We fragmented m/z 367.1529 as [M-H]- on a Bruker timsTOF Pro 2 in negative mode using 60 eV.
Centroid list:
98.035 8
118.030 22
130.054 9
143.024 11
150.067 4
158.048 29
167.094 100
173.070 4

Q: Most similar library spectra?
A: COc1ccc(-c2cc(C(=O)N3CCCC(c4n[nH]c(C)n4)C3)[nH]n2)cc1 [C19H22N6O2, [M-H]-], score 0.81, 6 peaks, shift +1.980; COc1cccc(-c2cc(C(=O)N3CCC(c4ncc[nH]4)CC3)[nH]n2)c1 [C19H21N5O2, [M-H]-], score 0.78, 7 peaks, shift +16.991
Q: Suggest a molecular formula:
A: C18H20N6O3
Q: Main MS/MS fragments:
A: 173.070 C10H9N2O-, 167.094 C7H11N4O-, 150.067 C7H8N3O-, 130.054 C8H6N2-, 98.035 C3H4N3O-
Q: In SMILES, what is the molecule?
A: c1(C(=O)N2CCCC(c3nc(=O)[nH][nH]3)C2)cc(-c2cccc(OC)c2)n[nH]1
Q: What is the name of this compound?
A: 5-{1-[3-(3-methoxyphenyl)-1H-pyrazole-5-carbonyl]piperidin-3-yl}-2,3-dihydro-1H-1,2,4-triazol-3-one
